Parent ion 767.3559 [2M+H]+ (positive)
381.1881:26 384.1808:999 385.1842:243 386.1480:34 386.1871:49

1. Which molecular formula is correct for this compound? C22H25NO5
2. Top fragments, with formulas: 384.1808 C22H26NO5+
3. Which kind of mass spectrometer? Bruker timsTOF Pro 2
4. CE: 20 eV
5. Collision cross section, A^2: 275.6
